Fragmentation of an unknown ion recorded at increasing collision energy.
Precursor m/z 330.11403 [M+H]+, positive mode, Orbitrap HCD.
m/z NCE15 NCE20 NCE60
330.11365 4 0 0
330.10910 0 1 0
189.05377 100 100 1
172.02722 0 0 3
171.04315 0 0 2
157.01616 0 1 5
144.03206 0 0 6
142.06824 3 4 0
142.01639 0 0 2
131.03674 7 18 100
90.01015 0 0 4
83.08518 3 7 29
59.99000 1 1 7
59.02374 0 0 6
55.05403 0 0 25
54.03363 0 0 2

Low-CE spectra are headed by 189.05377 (C6H10ClN4O+); high-CE spectra are headed by 131.03674 (C5H8ClN2+).
Q: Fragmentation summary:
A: 189.05377 C6H10ClN4O+, 131.03674 C5H8ClN2+, 83.08518 C6H11+, 55.05403 C4H7+
Q: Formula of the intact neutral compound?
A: C13H20ClN5OS
Q: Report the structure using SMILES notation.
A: Cc1nn(C)c(C(=O)NNC(=S)NC2CCCCC2)c1Cl
Q: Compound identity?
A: 2-[(4-chloro-1,3-dimethyl-1H-pyrazol-5-yl)carbonyl]-N-cyclohexylhydrazinecarbothioamide
